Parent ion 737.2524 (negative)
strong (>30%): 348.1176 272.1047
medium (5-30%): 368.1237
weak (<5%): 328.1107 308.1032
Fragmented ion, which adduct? [2M-H]-. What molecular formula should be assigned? C17H18F3N3O3. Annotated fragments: 328.1107 C17H15FN3O3-. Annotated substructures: amide; phenol; benzene ring; morpholine; pyrazole; trifluoromethyl. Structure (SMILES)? O=C(c1cnn(CCC(F)(F)F)c1)N1CCOC(c2cccc(O)c2)C1. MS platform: Bruker timsTOF Pro 2. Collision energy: 40 eV. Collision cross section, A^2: 251.5.
